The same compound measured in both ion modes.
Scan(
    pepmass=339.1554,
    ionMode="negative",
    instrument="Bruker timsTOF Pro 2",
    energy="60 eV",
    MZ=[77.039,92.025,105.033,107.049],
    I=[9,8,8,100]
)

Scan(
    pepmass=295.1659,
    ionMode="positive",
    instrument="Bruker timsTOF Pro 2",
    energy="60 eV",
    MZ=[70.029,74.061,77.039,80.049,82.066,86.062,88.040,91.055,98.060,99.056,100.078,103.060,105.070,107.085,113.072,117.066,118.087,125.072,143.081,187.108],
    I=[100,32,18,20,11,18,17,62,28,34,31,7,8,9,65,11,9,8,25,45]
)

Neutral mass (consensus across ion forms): 294.1572 from 339.1554 as [M+HCOO]-; 294.1586 from 295.1659 as [M+H]+
Question: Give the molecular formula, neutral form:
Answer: C15H22N2O4
Question: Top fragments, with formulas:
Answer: from the [M+HCOO]- precursor, 107.049 C7H7O-, 105.033 C7H5O-, 92.025 C6H4O-, 77.039 C6H5-
Question: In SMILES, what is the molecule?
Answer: O1CCN(C(=O)NCCOc2ccc(C)cc2)CC1CO
